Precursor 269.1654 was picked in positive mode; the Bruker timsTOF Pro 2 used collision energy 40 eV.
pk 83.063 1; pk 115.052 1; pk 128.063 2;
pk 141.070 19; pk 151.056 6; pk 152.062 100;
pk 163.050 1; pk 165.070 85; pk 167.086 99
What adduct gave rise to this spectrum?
[M+H]+
Possible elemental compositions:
C9H22ClFN6 (+1.0 ppm), C17H20N2O (+2.1 ppm), C7H21FN8S (-4.7 ppm), C11H22F2N2O3 (-6.4 ppm); 13 CHNOPSFCl formulas within 10 ppm
Give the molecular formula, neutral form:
C17H20N2O
Annotate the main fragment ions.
167.086 C13H11+; 165.070 C13H9+; 152.062 C12H8+
SMILES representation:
CN(C)CC(=O)NC1CC1c1cccc2ccccc12
Name:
2-(dimethylamino)-N-[(1R,2S)-2-(naphthalen-1-yl)cyclopropyl]acetamide
